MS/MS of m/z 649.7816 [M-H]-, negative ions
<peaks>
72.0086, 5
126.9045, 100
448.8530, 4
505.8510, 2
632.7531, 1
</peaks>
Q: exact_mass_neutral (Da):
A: 650.7901
Q: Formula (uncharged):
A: C15H12I3NO4
Q: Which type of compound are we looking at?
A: Organic acids and derivatives > Carboxylic acids and derivatives > Amino acids, peptides, and analogues
Q: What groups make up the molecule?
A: carboxylic acid; phenol; primary amine; benzene ring
Q: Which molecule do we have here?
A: liothyronine
Q: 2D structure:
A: NC(Cc1cc(I)c(Oc2ccc(O)c(I)c2)c(I)c1)C(=O)O
Q: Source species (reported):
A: Homo sapiens
Q: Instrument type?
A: Orbitrap ID-X
Q: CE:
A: NCE 30%
